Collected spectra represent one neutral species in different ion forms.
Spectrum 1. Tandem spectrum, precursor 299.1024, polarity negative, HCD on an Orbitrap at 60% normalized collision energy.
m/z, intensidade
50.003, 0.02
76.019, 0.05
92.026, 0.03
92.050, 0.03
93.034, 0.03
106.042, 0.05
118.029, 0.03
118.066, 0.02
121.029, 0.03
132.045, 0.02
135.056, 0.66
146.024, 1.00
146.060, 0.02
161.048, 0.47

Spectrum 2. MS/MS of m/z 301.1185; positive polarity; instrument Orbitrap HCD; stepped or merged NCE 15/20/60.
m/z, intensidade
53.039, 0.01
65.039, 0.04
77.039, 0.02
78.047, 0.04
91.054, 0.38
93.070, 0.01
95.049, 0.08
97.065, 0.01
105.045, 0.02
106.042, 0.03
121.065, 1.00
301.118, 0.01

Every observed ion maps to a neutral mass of 300.1097 from 299.1024 as [M-H]-; 300.1112 from 301.1185 as [M+H]+.
FORMULA	C16H16N2O4
FRAGMENTS	from the [M-H]- precursor, 161.048 C9H7NO2-; 146.024 C8H4NO2-; 135.056 C7H7N2O-; 106.042 C7H6O-; 76.019 C5H2N-
SMILES	COc1cccc(CN(C)C(=O)c2ccc(C(=O)O)cn2)c1
